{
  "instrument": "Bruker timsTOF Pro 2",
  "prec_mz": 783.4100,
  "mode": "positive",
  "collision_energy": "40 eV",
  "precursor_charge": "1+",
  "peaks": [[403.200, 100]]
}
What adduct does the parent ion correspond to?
[2M+Na]+
If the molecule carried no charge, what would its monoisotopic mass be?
380.2100
Suggest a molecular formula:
C23H28N2O3
